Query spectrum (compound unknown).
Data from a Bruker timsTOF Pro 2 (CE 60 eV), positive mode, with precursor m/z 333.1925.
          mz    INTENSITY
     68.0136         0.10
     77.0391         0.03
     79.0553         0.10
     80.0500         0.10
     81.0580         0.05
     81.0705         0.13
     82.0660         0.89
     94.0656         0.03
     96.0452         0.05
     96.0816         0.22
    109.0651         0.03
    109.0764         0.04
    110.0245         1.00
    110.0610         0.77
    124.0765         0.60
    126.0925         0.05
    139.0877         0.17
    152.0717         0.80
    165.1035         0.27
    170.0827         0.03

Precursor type [M+H]+; M(neutral) = 333.1925 - 1.0073 = 332.1852 Da.
Formula: C17H24N4O3, +1.2 ppm, RDBE 8 (one of 26 candidates at 10 ppm).
Interpreting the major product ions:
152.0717 C8H10NO2+, loss of C9H15N3O
124.0765 C7H10NO+, loss of C10H15N3O2
110.0610 C6H8NO+, loss of C11H17N3O2
110.0245 C5H4NO2+, loss of C12H21N3O
82.0660 C5H8N+, loss of C12H17N3O3
Formula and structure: C17H24N4O3; c1(C)nnc(C2CCCN(C(=O)c3nc(C(C)C)oc3C)C2C)o1
Similar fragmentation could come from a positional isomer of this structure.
